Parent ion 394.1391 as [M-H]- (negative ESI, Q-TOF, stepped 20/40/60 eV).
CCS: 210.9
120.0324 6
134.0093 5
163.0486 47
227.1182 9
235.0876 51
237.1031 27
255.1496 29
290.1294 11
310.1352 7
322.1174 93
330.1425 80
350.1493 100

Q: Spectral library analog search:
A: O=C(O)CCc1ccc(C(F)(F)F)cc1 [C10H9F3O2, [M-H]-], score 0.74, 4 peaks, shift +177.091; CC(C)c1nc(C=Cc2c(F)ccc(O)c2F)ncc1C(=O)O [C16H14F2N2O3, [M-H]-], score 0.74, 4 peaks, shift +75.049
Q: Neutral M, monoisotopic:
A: 395.1457
Q: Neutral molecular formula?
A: C19H20F3N3O3
Q: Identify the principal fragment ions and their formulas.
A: 350.1493 C18H19F3N3O-; 330.1425 C18H18F2N3O-; 322.1174 C16H15F3N3O-; 290.1294 C18H16N3O-; 163.0486 C6H6F3N2-
Q: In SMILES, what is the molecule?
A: C(=O)(O)C1(c2ccccc2)CCN(C(=O)c2cnn(CC)c2C(F)(F)F)CC1
